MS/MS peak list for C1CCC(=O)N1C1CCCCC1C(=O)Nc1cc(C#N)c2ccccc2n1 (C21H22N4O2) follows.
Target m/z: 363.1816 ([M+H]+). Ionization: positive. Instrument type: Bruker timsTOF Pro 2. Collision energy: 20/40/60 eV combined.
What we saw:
strong (>30%): 194.119 109.065
medium (5-30%): 81.071 79.055 363.182 86.061
weak (<5%): 278.130
